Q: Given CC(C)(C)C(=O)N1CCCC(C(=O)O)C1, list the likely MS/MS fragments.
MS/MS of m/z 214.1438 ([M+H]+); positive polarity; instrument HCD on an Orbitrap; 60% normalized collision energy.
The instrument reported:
big peaks (> 30 %): [57.070 [C4H9+]]
mid-size peaks (5–30 %): [41.038 [C3H5+]	84.080 [C5H10N+]]
small peaks (≤ 5 %): [56.049 [C3H6N+]]
